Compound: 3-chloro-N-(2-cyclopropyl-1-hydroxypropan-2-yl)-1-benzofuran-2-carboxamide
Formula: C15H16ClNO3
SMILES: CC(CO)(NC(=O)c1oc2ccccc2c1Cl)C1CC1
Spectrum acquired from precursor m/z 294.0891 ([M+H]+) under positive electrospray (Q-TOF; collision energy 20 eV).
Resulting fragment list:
strong (>30%): 196.017 [C9H7ClNO2+]
medium (5-30%): 294.089 [C15H17ClNO3+] 178.990 [C9H4ClO2+] 81.070 [C6H9+]
weak (<5%): 208.017 [C10H7ClNO2+] 99.081 [C6H11O+]
CCS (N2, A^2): 165.3
